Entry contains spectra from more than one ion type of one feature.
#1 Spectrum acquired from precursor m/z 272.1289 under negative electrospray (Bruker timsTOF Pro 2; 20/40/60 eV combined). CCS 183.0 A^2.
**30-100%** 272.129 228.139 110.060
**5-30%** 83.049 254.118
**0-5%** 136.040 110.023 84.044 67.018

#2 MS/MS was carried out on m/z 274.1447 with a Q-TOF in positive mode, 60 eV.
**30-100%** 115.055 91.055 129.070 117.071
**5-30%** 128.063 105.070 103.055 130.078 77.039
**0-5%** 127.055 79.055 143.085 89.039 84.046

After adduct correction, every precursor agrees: 273.1362 from 272.1289 as [M-H]-, 273.1374 from 274.1447 as [M+H]+.
Determine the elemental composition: C16H19NO3
Fragment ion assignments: from the [M-H]- precursor, 254.118 C16H16NO2-, 228.139 C15H18NO-, 110.060 C6H8NO-, 83.049 C5H7O-
Structure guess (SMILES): CC1(c2ccccc2)CC(NC(=O)C2CC2C(=O)O)C1
